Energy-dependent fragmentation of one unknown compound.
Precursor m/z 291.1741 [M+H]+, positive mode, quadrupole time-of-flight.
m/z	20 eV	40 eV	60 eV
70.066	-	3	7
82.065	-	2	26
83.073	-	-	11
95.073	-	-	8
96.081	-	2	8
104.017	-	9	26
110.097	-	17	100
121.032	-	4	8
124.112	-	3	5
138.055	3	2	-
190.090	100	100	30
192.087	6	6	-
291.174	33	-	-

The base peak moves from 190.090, C8H16NO2S+, at the lowest energy to 110.097, C7H12N+, at the highest.
{"formula": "C13H26N2O3S", "smiles": "S1(=O)(=O)CCN(C(C)C(=O)NC(C)CC)CCC1C"}
